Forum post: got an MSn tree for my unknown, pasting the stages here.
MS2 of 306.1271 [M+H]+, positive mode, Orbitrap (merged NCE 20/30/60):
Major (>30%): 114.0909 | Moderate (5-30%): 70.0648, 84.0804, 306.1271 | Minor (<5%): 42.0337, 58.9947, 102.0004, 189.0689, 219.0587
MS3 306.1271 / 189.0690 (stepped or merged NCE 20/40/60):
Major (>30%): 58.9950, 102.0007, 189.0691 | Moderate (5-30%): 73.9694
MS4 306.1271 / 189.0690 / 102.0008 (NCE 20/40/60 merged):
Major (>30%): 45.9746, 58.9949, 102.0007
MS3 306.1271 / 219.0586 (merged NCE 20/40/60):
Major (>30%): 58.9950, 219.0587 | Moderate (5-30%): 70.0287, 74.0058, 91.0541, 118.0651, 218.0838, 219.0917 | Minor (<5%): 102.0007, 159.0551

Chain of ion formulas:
C15H20N3O2S+, minus C4H9NO gives C11H11N2OS+
Elemental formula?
C15H19N3O2S
Annotation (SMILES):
c1(C)ccc(-c2nnc(SCCN3CCOCC3)o2)cc1
